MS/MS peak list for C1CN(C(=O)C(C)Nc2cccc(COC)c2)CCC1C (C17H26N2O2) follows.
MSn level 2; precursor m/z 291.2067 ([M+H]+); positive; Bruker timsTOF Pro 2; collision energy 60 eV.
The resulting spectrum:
strong (>30%): 117.0579 [C8H7N+] 132.0816 [C9H10N+] 133.0892 [C9H11N+]
medium (5-30%): 89.0389 [C7H5+] 90.0467 [C7H6+] 91.0546 [C7H7+] 100.1126 [C6H14N+] 105.0704 [C8H9+] 115.0548 [C9H7+] 130.0659 [C9H8N+] 131.0728 [C9H9N+] 164.1078 [C10H14NO+]
weak (<5%): 77.0392 [C6H5+] 79.0542 [C6H7+] 98.0962 [C6H12N+] 103.0550 [C8H7+] 106.0657 [C7H8N+] 107.0735 [C7H9N+] 116.0503 [C8H6N+]
Collision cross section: 174.0
